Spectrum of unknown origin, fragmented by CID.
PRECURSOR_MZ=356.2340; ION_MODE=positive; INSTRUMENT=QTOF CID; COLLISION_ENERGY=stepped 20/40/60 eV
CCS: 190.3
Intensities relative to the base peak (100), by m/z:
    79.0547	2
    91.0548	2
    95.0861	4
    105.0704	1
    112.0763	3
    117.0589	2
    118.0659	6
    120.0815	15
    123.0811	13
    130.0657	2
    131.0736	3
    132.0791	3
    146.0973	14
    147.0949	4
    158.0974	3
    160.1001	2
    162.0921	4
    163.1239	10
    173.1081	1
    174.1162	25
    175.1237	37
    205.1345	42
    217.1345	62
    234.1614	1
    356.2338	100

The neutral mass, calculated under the [M+H]+ assumption, is 356.2340 - 1.0073 = 355.2267 Da.
Note: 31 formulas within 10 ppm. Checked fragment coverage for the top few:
C18H30FN3O3 -1.1 ppm, 73%
C21H29N3O2 +2.1 ppm, 97%
C16H30ClN7 +4.5 ppm, 87%
C14H26FN9O +6.4 ppm, 97%
Result: C21H29N3O2 (+2.1 ppm, RDBE 9). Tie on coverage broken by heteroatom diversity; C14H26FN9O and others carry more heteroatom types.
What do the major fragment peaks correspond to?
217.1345 C13H17N2O+, loss of C8H13NO
205.1345 C12H17N2O+, loss of C9H13NO
175.1237 C11H15N2+, loss of C10H15NO2
174.1162 C11H14N2+, loss of C10H16NO2
146.0973 C10H12N+, loss of C11H18N2O2
123.0811 C8H11O+, loss of C13H19N3O
120.0815 C8H10N+, loss of C13H20N2O2
Assign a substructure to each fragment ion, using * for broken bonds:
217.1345 *Cc1ccccc1N1CCN(C(C)=O)CC1
205.1345 *c1ccccc1N1CCN(C(C)=O)CC1
175.1237 *Cc1ccccc1N1CCN(*)CC1
174.1162 *Cc1ccccc1N1CCN(*)CC1
Answer: C21H29N3O2, CC(=O)N1CCN(c2ccccc2CNC(=O)C2CC23CCCC3)CC1
